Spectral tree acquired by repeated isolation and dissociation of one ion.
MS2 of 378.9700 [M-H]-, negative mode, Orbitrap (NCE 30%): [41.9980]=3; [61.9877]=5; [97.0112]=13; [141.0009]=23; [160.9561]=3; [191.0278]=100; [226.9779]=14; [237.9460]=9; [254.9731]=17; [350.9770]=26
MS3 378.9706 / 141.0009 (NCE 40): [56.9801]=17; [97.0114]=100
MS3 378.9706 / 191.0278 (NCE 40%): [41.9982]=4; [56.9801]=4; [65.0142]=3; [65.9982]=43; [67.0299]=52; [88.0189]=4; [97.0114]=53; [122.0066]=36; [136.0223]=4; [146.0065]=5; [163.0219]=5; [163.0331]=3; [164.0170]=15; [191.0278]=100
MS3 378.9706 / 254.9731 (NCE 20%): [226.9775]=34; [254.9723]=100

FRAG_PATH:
C16H9Cl2N2O3S-, minus C6H4OS gives C10H5Cl2N2O2-
FORMULA: C16H10Cl2N2O3S
SMILES: Cc1cc(C(=O)NN=Cc2coc3c(Cl)cc(Cl)cc3c2=O)cs1
